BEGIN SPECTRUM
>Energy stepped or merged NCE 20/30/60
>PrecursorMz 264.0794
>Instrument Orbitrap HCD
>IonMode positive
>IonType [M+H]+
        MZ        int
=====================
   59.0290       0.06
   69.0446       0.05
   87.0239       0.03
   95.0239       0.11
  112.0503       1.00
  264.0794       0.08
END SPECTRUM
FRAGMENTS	112.0503 C4H6N3O+, 95.0239 C4H3N2O+, 69.0446 C3H5N2+, 59.0290 C3H4F+
FORMULA	C9H11F2N3O4
SMILES	Nc1ccn(C2OC(CO)C(O)C2(F)F)c(=O)n1
NAME	gemcitabine
